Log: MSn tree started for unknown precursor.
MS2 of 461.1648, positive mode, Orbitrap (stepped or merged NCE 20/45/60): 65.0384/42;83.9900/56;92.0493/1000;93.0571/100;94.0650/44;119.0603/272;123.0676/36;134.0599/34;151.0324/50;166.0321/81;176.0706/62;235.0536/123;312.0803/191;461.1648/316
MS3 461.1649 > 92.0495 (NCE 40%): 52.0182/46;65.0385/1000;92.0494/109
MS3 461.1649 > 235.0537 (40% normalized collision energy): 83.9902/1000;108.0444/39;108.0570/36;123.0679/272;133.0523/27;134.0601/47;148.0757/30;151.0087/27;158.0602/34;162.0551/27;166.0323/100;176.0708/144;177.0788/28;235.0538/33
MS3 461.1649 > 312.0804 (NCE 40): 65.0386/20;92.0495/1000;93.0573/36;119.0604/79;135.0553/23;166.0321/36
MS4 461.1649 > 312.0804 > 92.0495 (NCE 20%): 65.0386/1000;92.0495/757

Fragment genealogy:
C25H25N4O3S+ -(C19H19N3O3S)-> C6H6N+
C25H25N4O3S+ -(C14H14N2O)-> C11H11N2O2S+
C25H25N4O3S+ -(C9H11NO)-> C16H14N3O2S+ -(C10H8N2O2S)-> C6H6N+
{"adduct": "[M+H]+", "formula": "C25H24N4O3S", "smiles": "COc1ccc(N2C(=O)C(CC(=O)Nc3cccc(C)c3)N(Cc3ccncc3)C2=S)cc1"}
